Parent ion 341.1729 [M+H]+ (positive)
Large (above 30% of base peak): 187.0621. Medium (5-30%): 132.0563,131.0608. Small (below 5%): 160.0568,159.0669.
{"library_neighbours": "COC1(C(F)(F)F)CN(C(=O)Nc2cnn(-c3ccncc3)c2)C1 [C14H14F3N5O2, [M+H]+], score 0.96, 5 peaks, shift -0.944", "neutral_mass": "340.1648", "formula": "C17H20N6O2", "precursor_ion": "C17H21N6O2+", "fragments": "187.0621 C9H7N4O+, 159.0669 C8H7N4+, 132.0563 C7H6N3+", "rdbe": "11", "smiles": "CN1CC2C(CCCN2C(=O)Nc2cnn(-c3ccncc3)c2)C1=O", "instrument": "Bruker timsTOF Pro 2", "collision_energy": "40 eV", "ccs": "186.8"}
